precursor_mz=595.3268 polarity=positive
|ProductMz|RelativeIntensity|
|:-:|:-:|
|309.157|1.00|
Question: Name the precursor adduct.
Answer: [2M+Na]+
Question: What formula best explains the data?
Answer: C17H22N2O2
Question: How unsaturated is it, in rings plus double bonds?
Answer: 8
Question: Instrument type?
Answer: Bruker timsTOF Pro 2
Question: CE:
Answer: 20 eV
Question: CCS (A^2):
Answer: 244.9
